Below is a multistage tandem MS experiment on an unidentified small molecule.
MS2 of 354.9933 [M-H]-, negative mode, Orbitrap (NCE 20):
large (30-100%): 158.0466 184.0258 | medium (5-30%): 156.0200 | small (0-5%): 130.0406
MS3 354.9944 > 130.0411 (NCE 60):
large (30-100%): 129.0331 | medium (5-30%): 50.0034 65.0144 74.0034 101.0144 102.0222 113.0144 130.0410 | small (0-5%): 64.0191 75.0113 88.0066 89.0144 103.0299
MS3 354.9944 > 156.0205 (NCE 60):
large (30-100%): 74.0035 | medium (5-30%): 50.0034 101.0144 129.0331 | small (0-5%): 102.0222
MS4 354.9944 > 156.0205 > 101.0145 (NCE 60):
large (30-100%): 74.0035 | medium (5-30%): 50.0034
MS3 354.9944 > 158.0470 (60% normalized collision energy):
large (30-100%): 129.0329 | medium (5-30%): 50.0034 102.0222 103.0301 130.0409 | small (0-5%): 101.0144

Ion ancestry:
C14H8BrN6O- -(C7H4BrNO)-> C7H4N5-
- Chemical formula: C14H9BrN6O
- Assigned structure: N#Cc1ccc(NC(=O)Nc2ccccc2Br)c2n[nH]nc12
